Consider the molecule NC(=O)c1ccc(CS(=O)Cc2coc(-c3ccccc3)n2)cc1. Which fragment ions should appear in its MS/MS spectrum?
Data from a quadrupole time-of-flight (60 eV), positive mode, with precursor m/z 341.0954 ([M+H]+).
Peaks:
[77.039  15 (C6H5+), 103.055  100 (C8H7+), 104.051  49 (C7H6N+), 106.066  16 (C7H8N+), 130.066  19 (C9H8N+), 159.069  16 (C10H9NO+)]
